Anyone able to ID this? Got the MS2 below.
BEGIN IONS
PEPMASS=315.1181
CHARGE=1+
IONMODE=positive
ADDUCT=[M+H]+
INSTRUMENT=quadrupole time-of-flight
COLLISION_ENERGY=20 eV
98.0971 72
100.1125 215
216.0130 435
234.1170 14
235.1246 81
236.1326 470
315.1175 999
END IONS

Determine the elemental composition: C14H19FN2O3S
2D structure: CC1CCCN(C(=O)c2cc(F)ccc2NS(C)(=O)=O)C1
